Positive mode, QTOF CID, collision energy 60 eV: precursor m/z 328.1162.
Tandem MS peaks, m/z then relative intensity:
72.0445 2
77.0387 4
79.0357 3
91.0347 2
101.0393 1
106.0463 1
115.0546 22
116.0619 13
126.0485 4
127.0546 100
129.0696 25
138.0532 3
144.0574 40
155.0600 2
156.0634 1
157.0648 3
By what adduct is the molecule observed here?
[M+H]+
Molecular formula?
C16H16F3NO3
Proposed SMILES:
CC(O)(CNC(=O)COc1ccc2ccccc2c1)C(F)(F)F
